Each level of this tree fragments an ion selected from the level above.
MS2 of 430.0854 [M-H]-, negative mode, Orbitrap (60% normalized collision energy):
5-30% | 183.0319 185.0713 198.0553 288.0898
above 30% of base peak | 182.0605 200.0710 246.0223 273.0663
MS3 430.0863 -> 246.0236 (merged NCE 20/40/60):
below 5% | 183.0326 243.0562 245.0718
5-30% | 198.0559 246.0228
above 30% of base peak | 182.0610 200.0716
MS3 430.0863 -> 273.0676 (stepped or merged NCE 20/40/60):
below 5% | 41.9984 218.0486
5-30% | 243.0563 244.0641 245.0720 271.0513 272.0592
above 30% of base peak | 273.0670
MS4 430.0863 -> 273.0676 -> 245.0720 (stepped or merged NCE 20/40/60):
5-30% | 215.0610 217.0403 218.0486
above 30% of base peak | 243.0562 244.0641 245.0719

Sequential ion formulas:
C23H16N3O4S- -(C11H8N2O)-> C12H8NO3S-
1. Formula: C23H17N3O4S
2. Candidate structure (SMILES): CN1C(=O)c2cccc3c(S(=O)(=O)Nc4ccc(Oc5ccncc5)cc4)ccc1c23
